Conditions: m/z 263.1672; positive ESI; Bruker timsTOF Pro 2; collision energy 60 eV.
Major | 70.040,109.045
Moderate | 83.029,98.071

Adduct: [M+H]+
Formula: C14H19FN4
Diagnostic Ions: 109.045 = fluorobenzyl
Smiles: Fc1ccc(CC(C)NCc2nncn2CC)cc1
Name: [(4-ethyl-4H-1,2,4-triazol-3-yl)methyl][1-(4-fluorophenyl)propan-2-yl]amine
